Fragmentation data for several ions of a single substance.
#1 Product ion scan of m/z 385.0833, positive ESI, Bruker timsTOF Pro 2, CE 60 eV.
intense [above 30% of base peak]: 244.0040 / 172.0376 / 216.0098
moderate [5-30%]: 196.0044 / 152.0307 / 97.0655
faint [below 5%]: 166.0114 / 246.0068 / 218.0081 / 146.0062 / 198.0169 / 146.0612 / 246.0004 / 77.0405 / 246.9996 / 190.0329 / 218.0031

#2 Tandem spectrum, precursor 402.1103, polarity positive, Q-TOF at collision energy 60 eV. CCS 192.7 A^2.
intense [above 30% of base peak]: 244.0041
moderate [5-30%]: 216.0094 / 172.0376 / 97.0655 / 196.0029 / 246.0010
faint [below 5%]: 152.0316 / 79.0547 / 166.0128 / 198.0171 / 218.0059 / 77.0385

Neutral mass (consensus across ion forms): 401.1026 from 385.0833 as [M+H-NH3]+; 401.1030 from 402.1103 as [M+H]+
Q: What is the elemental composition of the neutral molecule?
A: C17H18F3N3O3S
Q: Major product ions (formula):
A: from the [M+H]+ precursor, 244.0041 C10H5F3NOS+, 97.0655 C6H9O+
Q: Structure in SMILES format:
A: Cc1c(C(=O)NCC2(C(N)=O)CCOCC2)sc2nc(C(F)(F)F)ccc12
